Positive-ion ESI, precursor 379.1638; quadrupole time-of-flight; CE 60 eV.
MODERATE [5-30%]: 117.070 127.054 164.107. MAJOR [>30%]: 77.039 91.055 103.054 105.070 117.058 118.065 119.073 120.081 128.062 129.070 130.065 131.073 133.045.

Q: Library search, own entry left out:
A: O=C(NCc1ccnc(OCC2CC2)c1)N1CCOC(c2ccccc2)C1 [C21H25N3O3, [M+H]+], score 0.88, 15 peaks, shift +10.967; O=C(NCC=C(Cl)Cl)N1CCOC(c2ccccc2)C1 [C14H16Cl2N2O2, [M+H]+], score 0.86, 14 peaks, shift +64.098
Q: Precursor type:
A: [M+H]+
Q: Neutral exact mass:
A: 378.1555
Q: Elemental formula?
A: C20H21F3N2O2
Q: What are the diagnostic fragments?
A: 91.055 = benzyl/tropylium, 77.039 = phenyl
Q: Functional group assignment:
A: urea, benzene ring, morpholine, trifluoromethyl
Q: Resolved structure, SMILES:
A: c1ccccc1C1CN(C(=O)NCCc2ccccc2C(F)(F)F)CCO1
